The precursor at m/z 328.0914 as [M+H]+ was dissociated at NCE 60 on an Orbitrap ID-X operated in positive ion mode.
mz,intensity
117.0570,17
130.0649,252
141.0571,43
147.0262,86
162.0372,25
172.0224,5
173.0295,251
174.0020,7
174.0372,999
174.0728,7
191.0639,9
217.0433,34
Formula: C17H14FN3OS
Smiles: O=C(NCc1cccnc1-c1cccs1)Nc1ccccc1F
